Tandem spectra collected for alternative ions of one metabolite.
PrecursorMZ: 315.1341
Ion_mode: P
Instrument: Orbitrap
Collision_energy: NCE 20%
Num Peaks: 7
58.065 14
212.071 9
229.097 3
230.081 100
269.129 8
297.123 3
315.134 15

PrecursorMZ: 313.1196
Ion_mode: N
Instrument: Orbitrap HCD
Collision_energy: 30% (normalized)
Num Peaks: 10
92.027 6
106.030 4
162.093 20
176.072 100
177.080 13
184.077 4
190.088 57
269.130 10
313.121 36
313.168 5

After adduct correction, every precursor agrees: 314.1268 from 315.1341 as [M+H]+, 314.1269 from 313.1196 as [M-H]-.
{"formula": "C17H18N2O4", "fragments": "from the [M-H]- precursor, 269.130 C16H17N2O2-; 190.088 C11H12NO2-; 177.080 C10H11NO2-; 176.072 C10H10NO2-; 162.093 C10H12NO-", "smiles": "CC(C)(NC(=O)c1cccc(OCc2cccnc2)c1)C(=O)O"}
